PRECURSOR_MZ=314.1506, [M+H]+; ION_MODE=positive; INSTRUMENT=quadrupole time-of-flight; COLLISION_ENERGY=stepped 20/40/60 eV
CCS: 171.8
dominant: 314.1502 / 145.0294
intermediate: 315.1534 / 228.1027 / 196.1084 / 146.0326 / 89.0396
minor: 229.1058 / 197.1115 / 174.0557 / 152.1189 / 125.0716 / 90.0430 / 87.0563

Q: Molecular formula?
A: C17H19N3O3
Q: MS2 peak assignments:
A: 228.1027 C14H14NO2+; 145.0294 C9H5O2+; 89.0396 C7H5+
Q: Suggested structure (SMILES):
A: O=C(c1cc2ccccc2o1)N1CCC(N2CCNC2=O)CC1
